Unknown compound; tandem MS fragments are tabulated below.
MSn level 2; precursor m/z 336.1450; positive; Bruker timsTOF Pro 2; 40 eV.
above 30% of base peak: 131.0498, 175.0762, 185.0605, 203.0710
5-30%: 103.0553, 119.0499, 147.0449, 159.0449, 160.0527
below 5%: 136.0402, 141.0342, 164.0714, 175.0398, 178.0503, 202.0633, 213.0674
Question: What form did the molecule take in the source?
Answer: [M+H]+
Question: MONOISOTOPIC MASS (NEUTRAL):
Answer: 335.1369
Question: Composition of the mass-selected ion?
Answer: C17H22NO6+
Question: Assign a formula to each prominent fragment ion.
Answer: 203.0710 C12H11O3+, 185.0605 C12H9O2+, 175.0762 C11H11O2+, 160.0527 C10H8O2+, 147.0449 C9H7O2+, 131.0498 C9H7O+, 119.0499 C8H7O+, 103.0553 C8H7+
Question: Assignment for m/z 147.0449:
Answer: C9H7O2+
Question: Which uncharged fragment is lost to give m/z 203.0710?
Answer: C5H11NO3
Question: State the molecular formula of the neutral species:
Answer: C17H21NO6
Question: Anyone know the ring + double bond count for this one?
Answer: 8
Question: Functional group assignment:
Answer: carboxylic acid, amide, methoxy, benzene ring
Question: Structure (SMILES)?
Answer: COCCN(CC(=O)O)C(=O)C1CC1c1ccc2c(c1)OCCO2
